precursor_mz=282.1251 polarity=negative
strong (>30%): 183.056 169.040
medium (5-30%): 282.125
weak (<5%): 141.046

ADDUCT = [M-H]-
CANDIDATE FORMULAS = C8H19ClFN7O (0.0 ppm), C16H17N3O2 (+1.1 ppm), C11H20F3N3S (-2.2 ppm), C13H21ClF3N (+3.2 ppm), C8H21N5O4S (+3.4 ppm); 22 CHNOPSFCl formulas within 10 ppm
FORMULA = C16H17N3O2
SMILES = CC(C)CNC(=O)Cn1cc(C#N)c2ccccc2c1=O
INSTRUMENT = Bruker timsTOF Pro 2
COLLISION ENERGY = 20/40/60 eV combined
CCS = 161.0
